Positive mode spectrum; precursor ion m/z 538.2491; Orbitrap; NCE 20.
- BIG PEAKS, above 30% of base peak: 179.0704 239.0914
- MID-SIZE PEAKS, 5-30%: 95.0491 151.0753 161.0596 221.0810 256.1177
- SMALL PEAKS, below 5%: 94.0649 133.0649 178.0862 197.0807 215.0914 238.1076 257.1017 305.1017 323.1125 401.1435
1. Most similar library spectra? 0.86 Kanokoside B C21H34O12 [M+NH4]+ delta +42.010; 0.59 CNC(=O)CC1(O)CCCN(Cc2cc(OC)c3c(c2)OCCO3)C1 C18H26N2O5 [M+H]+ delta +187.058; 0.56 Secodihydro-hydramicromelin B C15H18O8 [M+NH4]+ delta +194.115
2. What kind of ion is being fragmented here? [M+NH4]+
3. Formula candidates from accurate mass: C23H36O13 (-0.6 ppm), C19H36Cl2F6N4O (-3.4 ppm), C14H37N10O5PS2 (+4.9 ppm); 180 CHNOPSFCl formulas within 5 ppm
4. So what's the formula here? C23H36O13
5. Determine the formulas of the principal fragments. 239.0914 C12H15O5+; 221.0810 C12H13O4+; 179.0704 C10H11O3+; 161.0596 C10H9O2+; 151.0753 C9H11O2+; 95.0491 C6H7O+
6. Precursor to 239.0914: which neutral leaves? C11H25NO8
7. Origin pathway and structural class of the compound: Terpenoids / Monoterpenoids / Iridoids monoterpenoids
8. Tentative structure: CC(=O)OCC1(O)C(O)CC2C(COC3OC(CO)C(O)C(O)C3O)=COC(OC(=O)CC(C)C)C21
9. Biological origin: Viburnum suspensum
